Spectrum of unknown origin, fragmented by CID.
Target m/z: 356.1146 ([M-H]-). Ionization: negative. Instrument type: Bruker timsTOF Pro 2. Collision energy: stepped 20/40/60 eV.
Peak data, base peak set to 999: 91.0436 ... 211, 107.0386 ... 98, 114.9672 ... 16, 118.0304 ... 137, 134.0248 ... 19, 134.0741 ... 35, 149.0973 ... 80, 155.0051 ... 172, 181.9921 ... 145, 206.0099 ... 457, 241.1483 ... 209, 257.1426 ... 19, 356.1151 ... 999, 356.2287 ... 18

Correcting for [M-H]-, the parent compound comes out at 356.1146 + 1.0073 = 357.1219 Da.
Of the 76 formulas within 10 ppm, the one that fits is C17H21F2NO3S (+2.4 ppm, RDBE 7).
Main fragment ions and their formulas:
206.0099 C7H6F2NO2S-, loss of C10H14O
181.9921 C7H4NO3S-, loss of C10H16F2
155.0051 C6H5NO2S-, loss of C11H15F2O
149.0973 C10H13O-, loss of C7H7F2NO2S
134.0741 C9H10O-, loss of C8H10F2NO2S
118.0304 C7H4NO-, loss of C10H16F2O2S
Fragment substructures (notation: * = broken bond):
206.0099 *Nc1ccc(S(=O)(=O)C(F)F)cc1
181.9921 *C(=O)Nc1ccc(S(*)(=O)=O)cc1
155.0051 *Nc1ccc(S(*)(=O)=O)cc1
149.0973 *C(=O)C1C(C=C(C)C)C1(C)C
Correct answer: CC(C)=CC1C(C(=O)Nc2ccc(S(=O)(=O)C(F)F)cc2)C1(C)C with formula C17H21F2NO3S
